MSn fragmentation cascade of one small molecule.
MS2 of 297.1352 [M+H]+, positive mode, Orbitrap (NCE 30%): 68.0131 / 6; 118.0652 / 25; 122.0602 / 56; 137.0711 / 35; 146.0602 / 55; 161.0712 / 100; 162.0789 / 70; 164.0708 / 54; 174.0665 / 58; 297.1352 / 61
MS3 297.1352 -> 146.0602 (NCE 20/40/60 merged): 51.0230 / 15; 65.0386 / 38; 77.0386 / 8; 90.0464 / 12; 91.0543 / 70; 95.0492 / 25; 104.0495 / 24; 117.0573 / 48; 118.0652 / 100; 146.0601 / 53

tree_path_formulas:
C16H17N4O2+ -(C7H9N3O)-> C9H8NO+
- Determine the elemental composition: C16H16N4O2
- In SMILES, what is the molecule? c1cc(N=Nc2cc(C)c(O)cc2N)cc2c1NC(=O)CC2
